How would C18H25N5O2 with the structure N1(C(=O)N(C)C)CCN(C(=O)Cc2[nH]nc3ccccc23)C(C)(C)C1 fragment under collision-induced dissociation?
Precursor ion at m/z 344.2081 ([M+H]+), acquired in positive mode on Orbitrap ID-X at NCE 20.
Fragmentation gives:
344.2075|0.16; 299.1504|0.10; 255.1604|1.00; 202.0975|0.16; 186.1601|0.59; 169.1337|0.03; 159.0552|0.09; 143.1178|0.06; 141.1022|0.14.
